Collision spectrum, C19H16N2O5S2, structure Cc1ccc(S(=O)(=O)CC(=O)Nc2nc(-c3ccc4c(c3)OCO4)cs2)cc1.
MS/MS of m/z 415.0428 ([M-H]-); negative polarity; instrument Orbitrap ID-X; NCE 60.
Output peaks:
# > 30 %
63.9619 [O2S-]; 78.9853 [CH3O2S-]; 169.0320 [C8H9O2S-]
# 5–30 %
195.0112 [C9H7O3S-]
# ≤ 5 %
107.0502 [C7H7O-]
